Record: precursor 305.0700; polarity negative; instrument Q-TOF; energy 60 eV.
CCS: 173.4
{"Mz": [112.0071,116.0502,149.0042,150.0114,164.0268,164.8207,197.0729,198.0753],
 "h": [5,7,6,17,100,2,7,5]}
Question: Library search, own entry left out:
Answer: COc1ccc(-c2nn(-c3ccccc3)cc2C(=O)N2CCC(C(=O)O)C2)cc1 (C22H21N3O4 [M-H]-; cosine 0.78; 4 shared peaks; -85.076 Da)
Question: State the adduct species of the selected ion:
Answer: [M-H]-
Question: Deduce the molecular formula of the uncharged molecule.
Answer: C15H15ClN2O3
Question: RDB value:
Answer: 9
Question: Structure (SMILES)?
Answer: Clc1c(C(=O)NC2(C(=O)O)CCC2)n(C)c2ccccc12
